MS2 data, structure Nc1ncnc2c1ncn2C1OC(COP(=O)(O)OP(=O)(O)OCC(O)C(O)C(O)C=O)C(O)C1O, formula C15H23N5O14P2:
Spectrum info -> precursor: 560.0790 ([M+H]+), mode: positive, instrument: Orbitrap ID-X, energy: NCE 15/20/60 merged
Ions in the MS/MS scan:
ProductMz;Intensity;label
97.0282;9;C5H5O2+
136.0616;100;C5H6N5+
232.0829;2;C10H10N5O2+
348.0705;16;C10H15N5O7P+
